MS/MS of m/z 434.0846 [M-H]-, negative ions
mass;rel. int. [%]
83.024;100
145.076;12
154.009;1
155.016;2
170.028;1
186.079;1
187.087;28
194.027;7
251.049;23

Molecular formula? C19H21N3O5S2
Write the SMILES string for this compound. Cc1ccc(S(=O)(=O)Cc2noc(CCNS(=O)(=O)c3ccc(C)cc3)n2)cc1
Known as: 4-METHYL-N-(2-{3-[(4-METHYLBENZENESULFONYL)METHYL]-1,2,4-OXADIAZOL-5-YL}ETHYL)BENZENE-1-SULFONAMIDE
MS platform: Orbitrap ID-X
Which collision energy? 30% (normalized)
